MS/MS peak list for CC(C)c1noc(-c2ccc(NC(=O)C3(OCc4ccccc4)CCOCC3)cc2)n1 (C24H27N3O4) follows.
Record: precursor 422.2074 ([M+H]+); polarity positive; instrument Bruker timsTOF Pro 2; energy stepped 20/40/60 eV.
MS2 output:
idx,M/Z,Abundance
1,422.2080,100.0
2,202.0872,49.8
3,286.1558,22.2
4,91.0547,15.6
5,120.0453,12.1
6,230.0844,8.6
7,146.0249,6.9
8,338.1395,6.0
9,132.0453,5.3
10,172.0766,3.7
11,210.0924,3.3
12,200.0715,2.9
13,144.0461,2.5
14,121.0291,2.5
Ion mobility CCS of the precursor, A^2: 213.4
